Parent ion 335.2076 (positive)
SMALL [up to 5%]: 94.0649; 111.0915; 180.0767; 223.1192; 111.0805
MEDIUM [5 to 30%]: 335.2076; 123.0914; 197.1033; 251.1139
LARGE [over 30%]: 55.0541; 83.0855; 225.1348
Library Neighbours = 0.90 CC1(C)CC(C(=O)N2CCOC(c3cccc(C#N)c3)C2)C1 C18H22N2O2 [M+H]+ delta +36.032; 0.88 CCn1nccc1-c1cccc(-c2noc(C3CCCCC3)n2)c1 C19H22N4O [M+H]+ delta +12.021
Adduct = [M+H]+
Formula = C17H26N4O3
Fragments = 251.1139 C11H15N4O3+, 225.1348 C10H17N4O2+, 197.1033 C8H13N4O2+, 94.0649 C6H8N+, 83.0855 C6H11+, 55.0541 C4H7+
Name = ethyl 3-[1-(2-ethyl-2-methylbut-3-enoyl)piperidin-4-yl]-1H-1,2,4-triazole-5-carboxylate
Smiles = C=CC(C)(CC)C(=O)N1CCC(c2nc(C(=O)OCC)n[nH]2)CC1
Instrument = Orbitrap ID-X, MSn scans merged into one pseudo-MS2
Collision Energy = NCE 20/30/40/60 merged
